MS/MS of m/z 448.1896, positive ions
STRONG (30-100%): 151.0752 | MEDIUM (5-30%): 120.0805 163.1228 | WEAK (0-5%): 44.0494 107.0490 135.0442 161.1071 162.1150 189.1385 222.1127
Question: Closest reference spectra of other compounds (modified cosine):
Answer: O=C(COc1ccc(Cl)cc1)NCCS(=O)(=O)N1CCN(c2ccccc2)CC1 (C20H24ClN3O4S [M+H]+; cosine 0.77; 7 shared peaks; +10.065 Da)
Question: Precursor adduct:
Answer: [M+H]+
Question: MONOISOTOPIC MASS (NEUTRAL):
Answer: 447.1828
Question: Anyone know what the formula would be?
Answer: C22H29N3O5S
Question: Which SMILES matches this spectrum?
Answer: c1c(CC(=O)NCCS(=O)(=O)N2CCN(c3ccccc3)CC2)ccc(OC)c1OC
Question: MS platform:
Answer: Orbitrap ID-X
Question: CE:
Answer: NCE 60%
